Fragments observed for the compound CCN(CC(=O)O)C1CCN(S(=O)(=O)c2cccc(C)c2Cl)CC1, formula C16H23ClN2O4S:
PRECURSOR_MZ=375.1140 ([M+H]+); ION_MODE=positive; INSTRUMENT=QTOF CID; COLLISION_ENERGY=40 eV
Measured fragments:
big peaks [over 30%]: [125.016 [C7H6Cl+]; 188.978 [C7H6ClO2S+]]
mid-size peaks [5 to 30%]: [82.065 [C5H8N+]; 153.022; 218.004 [C8H9ClNO2S+]; 272.051 [C12H15ClNO2S+]]
small peaks [up to 5%]: [83.073 [C5H9N+]; 89.039 [C7H5+]; 104.070 [C4H10NO2+]]
Ion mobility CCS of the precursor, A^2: 182.3
